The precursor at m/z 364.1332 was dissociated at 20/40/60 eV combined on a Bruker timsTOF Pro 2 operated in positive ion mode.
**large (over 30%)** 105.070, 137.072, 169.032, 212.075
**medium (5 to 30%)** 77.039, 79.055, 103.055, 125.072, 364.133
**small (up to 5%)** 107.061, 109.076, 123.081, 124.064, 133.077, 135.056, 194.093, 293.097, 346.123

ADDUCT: [M+H]+
FRAGMENTS: 212.075 C10H14NO2S+, 169.032 C8H9O2S+, 137.072 C7H9N2O+, 105.070 C8H9+, 103.055 C8H7+
FORMULA: C17H21N3O4S
RDBE: 9
GROUPS: amide; phenol; sulfonamide; benzene ring; pyridine
SMILES: Cc1ccc(NC(=O)CN(C)S(=O)(=O)c2ccc(C)c(C)c2)c(O)n1
NAME: N-(2-hydroxy-6-methylpyridin-3-yl)-2-(N-methyl-3,4-dimethylbenzenesulfonamido)acetamide
